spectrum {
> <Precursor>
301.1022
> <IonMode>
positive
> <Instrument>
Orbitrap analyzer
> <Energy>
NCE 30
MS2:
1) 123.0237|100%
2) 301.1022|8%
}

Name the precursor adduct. [M+H]+. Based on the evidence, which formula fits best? C13H17FN2O3S. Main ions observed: 123.0237 C7H4FO+. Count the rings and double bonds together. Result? 6. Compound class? Benzene and substituted derivatives / Benzoic acids and derivatives. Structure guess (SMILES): CS(=O)(=O)N1CCCN(C(=O)c2ccccc2F)CC1.
